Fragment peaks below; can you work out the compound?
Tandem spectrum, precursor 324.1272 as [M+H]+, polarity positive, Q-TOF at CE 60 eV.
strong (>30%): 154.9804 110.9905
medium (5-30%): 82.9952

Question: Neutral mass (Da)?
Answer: 323.1191
Question: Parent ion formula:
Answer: C16H22NO4S+
Question: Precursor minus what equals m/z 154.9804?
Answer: C10H19NO
Question: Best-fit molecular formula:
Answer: C16H21NO4S
Question: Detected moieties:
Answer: carboxylic acid; amide; piperidine; thiophene
Question: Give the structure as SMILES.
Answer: O=C(O)c1ccc(C(=O)N2CCC(OC3CCCC3)CC2)s1
